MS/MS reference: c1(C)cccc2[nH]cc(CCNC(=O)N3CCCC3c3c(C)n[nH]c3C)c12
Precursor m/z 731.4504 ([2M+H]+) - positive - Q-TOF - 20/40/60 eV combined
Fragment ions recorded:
366.2295=1000, 270.1603=968, 234.1343=44, 201.1050=57, 192.1155=77, 173.1077=29, 158.0970=76, 70.0656=95
Ion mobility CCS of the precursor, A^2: 259.4
